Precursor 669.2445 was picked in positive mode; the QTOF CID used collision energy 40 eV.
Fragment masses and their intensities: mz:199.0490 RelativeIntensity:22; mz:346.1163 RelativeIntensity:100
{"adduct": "[2M+Na]+", "formula": "C18H17N3O3", "smiles": "Cc1ccc2[nH]nc(C(=O)NC(Cc3ccccc3)C(=O)O)c2c1", "name": "(2S)-2-[(5-methyl-1H-indazol-3-yl)formamido]-3-phenylpropanoic acid"}
